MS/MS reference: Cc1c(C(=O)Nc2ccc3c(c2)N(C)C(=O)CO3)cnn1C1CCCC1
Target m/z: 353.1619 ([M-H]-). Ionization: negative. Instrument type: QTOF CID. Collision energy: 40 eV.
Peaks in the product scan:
149.108  100, 296.141  29, 81.046  26, 161.036  26, 120.046  20, 311.153  18, 135.056  17, 353.163  5, 228.077  3, 227.070  3, 149.035  3, 177.066  2, 175.052  2
CCS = 196.5
